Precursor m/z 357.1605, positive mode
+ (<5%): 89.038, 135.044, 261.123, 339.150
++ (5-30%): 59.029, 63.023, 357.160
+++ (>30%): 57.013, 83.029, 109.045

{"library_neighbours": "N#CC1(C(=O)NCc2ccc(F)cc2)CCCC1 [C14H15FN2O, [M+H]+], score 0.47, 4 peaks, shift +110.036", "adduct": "[M+H]+", "formula": "C20H21FN2O3", "diagnostic_ions": "109.045 = fluorobenzyl", "smiles": "O=C(COc1ccccc1)NCC1CC(=O)N(Cc2ccc(F)cc2)C1", "instrument": "Orbitrap ID-X, MSn scans merged into one pseudo-MS2", "collision_energy": "NCE 20/30/40/60 merged"}
